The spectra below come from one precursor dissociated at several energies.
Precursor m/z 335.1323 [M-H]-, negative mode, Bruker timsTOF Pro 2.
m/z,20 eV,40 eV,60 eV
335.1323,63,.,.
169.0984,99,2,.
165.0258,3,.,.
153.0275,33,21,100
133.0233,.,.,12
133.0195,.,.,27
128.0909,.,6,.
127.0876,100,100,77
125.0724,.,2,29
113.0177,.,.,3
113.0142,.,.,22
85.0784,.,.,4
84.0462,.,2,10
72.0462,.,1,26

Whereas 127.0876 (C6H11N2O-) is the most intense fragment under gentle conditions, 153.0275 (C7H3F2N2-) prevails under harsh ones.
- What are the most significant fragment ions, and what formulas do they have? 169.0984 C8H13N2O2-, 153.0275 C7H3F2N2-, 133.0195 C7H2FN2-, 127.0876 C6H11N2O-, 125.0724 C6H9N2O-, 113.0142 C7HN2-, 72.0462 C3H6NO-
- From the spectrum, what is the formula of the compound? C16H18F2N4O2
- Can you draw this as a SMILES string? CC(=O)N1CCN(C(=O)CCNc2c(F)cc(C#N)cc2F)CC1
- Compound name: 4-{[3-(4-acetylpiperazin-1-yl)-3-oxopropyl]amino}-3,5-difluorobenzonitrile
